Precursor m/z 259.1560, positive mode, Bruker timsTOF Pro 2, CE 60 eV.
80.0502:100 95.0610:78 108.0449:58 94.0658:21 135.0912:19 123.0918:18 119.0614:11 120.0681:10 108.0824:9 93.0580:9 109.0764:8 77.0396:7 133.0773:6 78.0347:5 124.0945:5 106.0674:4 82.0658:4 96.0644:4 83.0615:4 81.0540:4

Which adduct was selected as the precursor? [M+H]+. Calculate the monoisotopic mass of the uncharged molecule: 258.1481. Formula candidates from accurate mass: C14H18N4O (+2.6 ppm), C13H23ClN2O (-4.5 ppm), C9H18F4N4 (+7.6 ppm); 10 CHNOPSFCl formulas within 10 ppm. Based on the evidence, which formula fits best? C14H18N4O. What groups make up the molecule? tertiary amine, pyridine, pyrrolidine, pyrazole. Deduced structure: Cn1cc(C2CCN(Cc3ncccc3O)C2)cn1. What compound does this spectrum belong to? 2-{[3-(1-methyl-1H-pyrazol-4-yl)pyrrolidin-1-yl]methyl}pyridin-3-ol.
